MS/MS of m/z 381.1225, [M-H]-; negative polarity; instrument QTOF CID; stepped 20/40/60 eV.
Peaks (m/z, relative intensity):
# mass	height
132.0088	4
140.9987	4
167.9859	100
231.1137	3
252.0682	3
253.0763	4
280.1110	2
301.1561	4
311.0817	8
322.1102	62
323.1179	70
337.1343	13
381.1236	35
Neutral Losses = CO2 (carbon dioxide) to 337.1343
Formula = C18H23ClN2O5
Smiles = CCCC(=O)N1CCCCC1C(=O)Nc1ccc(OCC(=O)O)c(Cl)c1
